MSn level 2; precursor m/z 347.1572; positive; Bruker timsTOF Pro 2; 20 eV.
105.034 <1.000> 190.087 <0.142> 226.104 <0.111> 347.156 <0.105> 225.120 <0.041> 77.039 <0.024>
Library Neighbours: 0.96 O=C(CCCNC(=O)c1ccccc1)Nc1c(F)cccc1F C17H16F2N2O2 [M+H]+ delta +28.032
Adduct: [M+H]+
Formula: C19H20F2N2O2
Fragments: 226.104 C12H14F2NO+; 190.087 C11H12NO2+; 105.034 C7H5O+
Smiles: CCN(C(=O)CCCNC(=O)c1ccccc1)c1ccc(F)c(F)c1
